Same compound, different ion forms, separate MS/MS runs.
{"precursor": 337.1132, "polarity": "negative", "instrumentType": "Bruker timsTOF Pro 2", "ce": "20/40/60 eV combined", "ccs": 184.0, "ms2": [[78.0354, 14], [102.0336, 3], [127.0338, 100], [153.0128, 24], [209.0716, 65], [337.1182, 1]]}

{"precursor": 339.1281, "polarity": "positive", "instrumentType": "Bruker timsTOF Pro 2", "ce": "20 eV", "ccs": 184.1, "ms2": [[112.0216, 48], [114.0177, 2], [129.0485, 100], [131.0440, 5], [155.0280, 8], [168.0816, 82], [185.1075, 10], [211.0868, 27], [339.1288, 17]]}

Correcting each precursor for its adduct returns 338.1205 from 337.1132 as [M-H]-; 338.1208 from 339.1281 as [M+H]+.
Molecular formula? C18H18N4OS. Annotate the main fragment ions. from the [M+H]+ precursor, 211.0868 C13H11N2O+, 185.1075 C12H13N2+, 168.0816 C12H10N+, 129.0485 C5H9N2S+, 112.0216 C5H6NS+. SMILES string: Cc1nc(CNC(=O)NC(c2ccccc2)c2ccncc2)cs1.
